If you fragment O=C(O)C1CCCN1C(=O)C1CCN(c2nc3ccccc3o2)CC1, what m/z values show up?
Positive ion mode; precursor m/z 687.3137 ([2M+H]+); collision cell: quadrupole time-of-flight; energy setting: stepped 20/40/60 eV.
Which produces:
344.161 (100) (C18H22N3O4+)
247.109 (2)
229.098 (8) (C13H13N2O2+)
84.080 (2) (C5H10N+)
CCS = 245.2
